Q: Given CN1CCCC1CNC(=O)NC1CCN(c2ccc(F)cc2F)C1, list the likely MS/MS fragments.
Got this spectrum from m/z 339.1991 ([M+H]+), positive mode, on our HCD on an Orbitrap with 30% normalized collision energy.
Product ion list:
Strong (>30%) | 141.1019
Medium (5-30%) | 98.0961,115.1227
Weak (<5%) | 225.0834
